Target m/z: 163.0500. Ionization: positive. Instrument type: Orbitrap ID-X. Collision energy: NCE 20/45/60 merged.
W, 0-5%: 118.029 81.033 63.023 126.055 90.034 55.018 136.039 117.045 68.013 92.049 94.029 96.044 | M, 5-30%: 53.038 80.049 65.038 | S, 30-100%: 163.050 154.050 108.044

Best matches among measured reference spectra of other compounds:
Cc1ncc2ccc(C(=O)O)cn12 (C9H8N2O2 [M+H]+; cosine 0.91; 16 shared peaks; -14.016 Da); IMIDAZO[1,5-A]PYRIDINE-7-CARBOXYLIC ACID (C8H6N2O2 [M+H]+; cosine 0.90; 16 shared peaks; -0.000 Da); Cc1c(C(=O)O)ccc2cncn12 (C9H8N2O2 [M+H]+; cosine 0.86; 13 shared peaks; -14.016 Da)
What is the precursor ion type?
[M+H]+
What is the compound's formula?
C8H6N2O2
Q: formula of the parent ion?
C8H7N2O2+
Best-matching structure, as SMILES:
O=C(O)c1ccc2cncn2c1
